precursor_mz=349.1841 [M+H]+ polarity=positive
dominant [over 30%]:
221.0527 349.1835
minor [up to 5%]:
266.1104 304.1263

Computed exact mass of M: 348.1762. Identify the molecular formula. C18H22F2N4O. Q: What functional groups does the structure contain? amide, tertiary amine, benzene ring, piperidine, pyrazole, aryl fluoride. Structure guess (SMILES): CN(C)C1CCN(C(=O)c2cn(C)nc2-c2ccc(F)cc2F)CC1. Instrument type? Bruker timsTOF Pro 2. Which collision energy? 20 eV. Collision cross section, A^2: 178.0.
